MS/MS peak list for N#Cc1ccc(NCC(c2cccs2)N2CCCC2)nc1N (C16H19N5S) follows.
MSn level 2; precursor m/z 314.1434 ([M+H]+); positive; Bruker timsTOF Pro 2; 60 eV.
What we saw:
65.039:6 (C5H5+),72.081:5 (C4H10N+),80.049:14 (C5H6N+),91.030:34 (C5H3N2+),97.011:28 (C5H5S+),99.027:13 (C5H7S+),105.045:7 (C6H5N2+),109.011:18 (C6H5S+),110.018:9 (C6H6S+),118.040:100 (C6H4N3+),124.022:8 (C6H6NS+),125.030:21 (C6H7NS+),132.056:9 (C7H6N3+),147.067:7 (C7H7N4+),159.067:6 (C8H7N4+),172.022:6,198.025:9 (C11H6N2S+),199.032:7 (C11H7N2S+),209.082:24,226.045:5 (C12H8N3S+)
CCS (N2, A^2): 172.6
